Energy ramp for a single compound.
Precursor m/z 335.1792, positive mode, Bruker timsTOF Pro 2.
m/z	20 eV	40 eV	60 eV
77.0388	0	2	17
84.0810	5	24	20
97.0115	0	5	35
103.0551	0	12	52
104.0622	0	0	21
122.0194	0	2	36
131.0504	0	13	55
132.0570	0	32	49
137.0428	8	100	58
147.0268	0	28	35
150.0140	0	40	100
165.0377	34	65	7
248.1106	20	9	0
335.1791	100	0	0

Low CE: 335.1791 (C18H27N2O2S+) most intense. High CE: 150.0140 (C8H6OS+) most intense.
Identify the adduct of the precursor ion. [M+H]+
What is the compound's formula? C18H26N2O2S
Putative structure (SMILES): Cc1ccc(C2CC2C(=O)N2CC(C)C(N3CCOCC3)C2)s1
